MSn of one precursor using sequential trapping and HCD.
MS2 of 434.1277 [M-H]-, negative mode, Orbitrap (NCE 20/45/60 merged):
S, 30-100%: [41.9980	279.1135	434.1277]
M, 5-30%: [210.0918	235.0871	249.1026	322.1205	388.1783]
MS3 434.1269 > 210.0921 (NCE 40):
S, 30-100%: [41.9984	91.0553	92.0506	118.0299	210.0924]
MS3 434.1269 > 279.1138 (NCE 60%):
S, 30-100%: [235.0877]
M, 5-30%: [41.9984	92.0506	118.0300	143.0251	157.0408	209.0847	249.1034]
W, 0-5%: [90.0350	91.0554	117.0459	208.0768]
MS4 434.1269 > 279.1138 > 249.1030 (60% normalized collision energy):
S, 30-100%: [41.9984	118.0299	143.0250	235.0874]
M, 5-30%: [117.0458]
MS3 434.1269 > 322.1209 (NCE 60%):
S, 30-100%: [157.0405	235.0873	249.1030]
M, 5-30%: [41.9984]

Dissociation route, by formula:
C24H21ClN3O3- -(C10H9ClN2O2)-> C14H12NO-
C24H21ClN3O3- -(C7H6ClNO)-> C17H15N2O2- -(CH2O)-> C16H13N2O-
Molecular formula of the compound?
C24H22ClN3O3
What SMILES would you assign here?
Cc1ccc(C(=O)Nc2ccc(C(=O)NCCNC(=O)c3ccccc3Cl)cc2)cc1
